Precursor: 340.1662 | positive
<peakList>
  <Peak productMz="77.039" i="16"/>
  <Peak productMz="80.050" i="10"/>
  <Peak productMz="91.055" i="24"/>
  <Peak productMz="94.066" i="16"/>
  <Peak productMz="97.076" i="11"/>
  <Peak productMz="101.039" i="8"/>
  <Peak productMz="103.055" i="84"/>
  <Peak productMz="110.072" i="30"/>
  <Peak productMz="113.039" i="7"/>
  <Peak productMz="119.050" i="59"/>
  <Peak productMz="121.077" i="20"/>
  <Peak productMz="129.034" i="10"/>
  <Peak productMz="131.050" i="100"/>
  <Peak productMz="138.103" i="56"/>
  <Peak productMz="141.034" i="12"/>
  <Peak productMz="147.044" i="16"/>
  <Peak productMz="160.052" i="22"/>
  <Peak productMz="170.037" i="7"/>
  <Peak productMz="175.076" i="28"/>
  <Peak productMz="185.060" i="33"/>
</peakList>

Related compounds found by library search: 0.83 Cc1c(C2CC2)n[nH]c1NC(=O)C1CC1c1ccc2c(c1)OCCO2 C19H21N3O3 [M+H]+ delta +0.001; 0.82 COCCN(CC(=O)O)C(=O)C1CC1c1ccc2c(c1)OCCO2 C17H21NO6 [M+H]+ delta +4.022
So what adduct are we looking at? [M+H]+
Formula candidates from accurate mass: C19H21N3O3 (+1.9 ppm), C14H30ClN3S2 (+5.8 ppm), C12H18FN9O2 (+6.4 ppm), C14H27F2N3S2 (-7.4 ppm), C12H26N3O6P (+8.8 ppm); 44 CHNOPSFCl formulas within 10 ppm
Which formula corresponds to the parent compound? C19H21N3O3
Note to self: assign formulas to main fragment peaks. 185.060 C12H9O2+, 175.076 C11H11O2+, 138.103 C7H12N3+, 131.050 C9H7O+, 119.050 C8H7O+, 110.072 C5H8N3+, 103.055 C8H7+, 91.055 C7H7+
Which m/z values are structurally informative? 91.055 = benzyl/tropylium, 77.039 = phenyl
Give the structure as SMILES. Cn1nc2c(c1NC(=O)C1CC1c1ccc3c(c1)OCCO3)CCC2
Instrument: Bruker timsTOF Pro 2
CE: 60 eV
CCS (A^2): 193.3
